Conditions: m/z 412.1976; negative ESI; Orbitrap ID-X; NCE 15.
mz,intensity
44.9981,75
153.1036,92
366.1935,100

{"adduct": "[M+HCOO]-", "candidate_formulas": "C13H30FN7S2 (+1.6 ppm), C17H29ClF3N3 (-2.2 ppm), C20H25N5O2 (-3.9 ppm); 18 CHNOPSFCl formulas within 5 ppm", "formula": "C20H25N5O2", "fragments": "366.1935 C20H24N5O2-; 153.1036 C8H13N2O-", "smiles": "O=C(NC1CC1)C1CCCN1C(=O)NCc1cnn(Cc2ccccc2)c1"}
